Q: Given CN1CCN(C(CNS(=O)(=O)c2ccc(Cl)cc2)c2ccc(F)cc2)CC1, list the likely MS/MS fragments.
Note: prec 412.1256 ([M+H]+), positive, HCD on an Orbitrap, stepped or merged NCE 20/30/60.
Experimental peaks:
strong (>30%): 101.107 [C5H13N2+] 139.005 174.961 [C6H4ClO2S+] 312.026 [C14H12ClFNO2S+] 412.125 [C19H24ClFN3O2S+]
medium (5-30%): 58.065 [C3H8N+] 109.044 [C7H6F+] 129.010 136.055 [C8H7FN+] 137.063
weak (<5%): 70.029 99.091 [C5H11N2+] 110.999 [C6H4Cl+] 114.055 156.021
